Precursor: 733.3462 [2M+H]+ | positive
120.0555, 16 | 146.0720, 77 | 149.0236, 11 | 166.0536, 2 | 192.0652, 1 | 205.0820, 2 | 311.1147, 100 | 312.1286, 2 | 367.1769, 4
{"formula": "C20H22N4O3", "precursor_ion": "C40H45N8O6+", "fragments": "367.1769 C20H23N4O3+, 311.1147 C16H15N4O3+, 149.0236 C8H5O3+, 146.0720 C8H8N3+, 120.0555 C6H6N3+", "smiles": "CC(NC(=O)c1cccc(C(=O)OC(C)(C)C)c1)c1nnc2ccccn12", "instrument": "Bruker timsTOF Pro 2", "collision_energy": "60 eV", "ccs": "265.0"}
